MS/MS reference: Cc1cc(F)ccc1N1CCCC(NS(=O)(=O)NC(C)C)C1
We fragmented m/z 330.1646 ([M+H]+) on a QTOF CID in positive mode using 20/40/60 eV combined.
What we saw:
70.0652 : 16 "C4H8N+"
109.0453 : 16 "C7H6F+"
124.0563 : 7 "C7H7FN+"
135.0487 : 6
136.0562 : 23 "C8H7FN+"
138.0717 : 26 "C8H9FN+"
148.0563 : 8 "C9H7FN+"
149.0628 : 8
150.0709 : 7 "C9H9FN+"
162.0715 : 4 "C10H9FN+"
164.0863 : 11 "C10H11FN+"
176.0869 : 4 "C11H11FN+"
177.0937 : 5
178.1031 : 33 "C11H13FN+"
190.1025 : 6 "C12H13FN+"
192.1168 : 32 "C7H18N3OS+"
205.1110 : 4
271.0914 : 100 "C12H16FN2O2S+"
273.0895 : 7
330.1650 : 55 "C15H25FN3O2S+"
CCS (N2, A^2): 179.4
